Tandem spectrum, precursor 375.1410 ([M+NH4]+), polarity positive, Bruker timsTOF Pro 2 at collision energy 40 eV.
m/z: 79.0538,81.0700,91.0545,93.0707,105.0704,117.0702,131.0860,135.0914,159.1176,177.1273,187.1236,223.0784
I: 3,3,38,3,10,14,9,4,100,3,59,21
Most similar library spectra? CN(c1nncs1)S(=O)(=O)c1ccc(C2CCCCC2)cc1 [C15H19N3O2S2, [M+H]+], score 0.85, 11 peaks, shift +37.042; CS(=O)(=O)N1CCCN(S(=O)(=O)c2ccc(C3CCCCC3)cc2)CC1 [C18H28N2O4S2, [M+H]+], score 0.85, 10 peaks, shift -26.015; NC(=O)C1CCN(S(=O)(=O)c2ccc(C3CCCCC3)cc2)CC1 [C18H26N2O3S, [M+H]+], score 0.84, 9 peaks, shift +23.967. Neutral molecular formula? C16H23NO4S2. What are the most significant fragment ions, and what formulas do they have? 223.0784 C12H15O2S+; 159.1176 C12H15+; 117.0702 C9H9+; 105.0704 C8H9+; 91.0545 C7H7+. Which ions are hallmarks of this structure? 91.0545 = benzyl/tropylium. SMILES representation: O=S1(=O)CCC(NS(=O)(=O)c2ccc(C3CCCCC3)cc2)C1.
